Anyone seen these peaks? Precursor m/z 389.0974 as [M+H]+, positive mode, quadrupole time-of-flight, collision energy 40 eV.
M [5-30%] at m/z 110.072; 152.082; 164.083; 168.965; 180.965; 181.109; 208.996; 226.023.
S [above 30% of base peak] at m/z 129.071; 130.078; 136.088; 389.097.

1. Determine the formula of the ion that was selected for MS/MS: C18H22BrN4O+
2. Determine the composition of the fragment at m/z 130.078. C10H10+
3. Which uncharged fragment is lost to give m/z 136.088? C11H12BrNO
4. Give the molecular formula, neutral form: C18H21BrN4O
5. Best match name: N-{[1-(2-bromophenyl)cyclopropyl]methyl}-3-methyl-5H,6H,7H,8H-[1,2,4]triazolo[4,3-a]pyridine-6-carboxamide
6. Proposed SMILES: Cc1nnc2n1CC(C(=O)NCC1(c3ccccc3Br)CC1)CC2
